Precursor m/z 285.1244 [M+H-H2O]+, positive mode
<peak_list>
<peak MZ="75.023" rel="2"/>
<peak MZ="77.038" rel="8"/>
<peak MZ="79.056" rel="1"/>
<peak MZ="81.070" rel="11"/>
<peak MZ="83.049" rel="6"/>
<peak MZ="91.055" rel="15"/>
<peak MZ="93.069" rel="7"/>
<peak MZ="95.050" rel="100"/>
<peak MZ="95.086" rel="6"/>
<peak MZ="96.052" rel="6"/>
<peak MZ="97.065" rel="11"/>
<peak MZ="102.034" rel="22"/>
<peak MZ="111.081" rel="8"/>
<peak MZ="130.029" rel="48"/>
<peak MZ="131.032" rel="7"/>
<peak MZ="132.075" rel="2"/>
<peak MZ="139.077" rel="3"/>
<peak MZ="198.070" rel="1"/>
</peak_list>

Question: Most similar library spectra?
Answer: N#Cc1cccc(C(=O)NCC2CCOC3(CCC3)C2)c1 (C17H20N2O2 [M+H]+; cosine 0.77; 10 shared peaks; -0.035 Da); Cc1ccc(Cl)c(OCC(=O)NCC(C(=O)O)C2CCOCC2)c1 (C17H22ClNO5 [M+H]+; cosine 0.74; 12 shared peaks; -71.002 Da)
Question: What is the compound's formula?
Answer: C16H18N2O4
Question: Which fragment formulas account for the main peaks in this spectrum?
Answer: 130.029 C8H4NO+; 102.034 C7H4N+; 97.065 C6H9O+; 95.050 C6H7O+; 91.055 C7H7+
Question: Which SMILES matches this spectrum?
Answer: N#Cc1ccc(C(=O)NCC(C(=O)O)C2CCOCC2)cc1
Question: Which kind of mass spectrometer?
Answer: Bruker timsTOF Pro 2
Question: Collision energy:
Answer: 40 eV
Question: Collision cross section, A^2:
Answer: 173.8
